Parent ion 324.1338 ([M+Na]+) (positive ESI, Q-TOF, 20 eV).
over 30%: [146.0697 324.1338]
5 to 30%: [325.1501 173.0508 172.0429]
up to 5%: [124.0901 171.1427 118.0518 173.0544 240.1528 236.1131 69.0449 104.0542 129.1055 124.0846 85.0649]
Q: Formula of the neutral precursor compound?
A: C14H16FN7
Q: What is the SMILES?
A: Cc1ccc(F)c(-n2nnnc2CNCCn2cccn2)c1
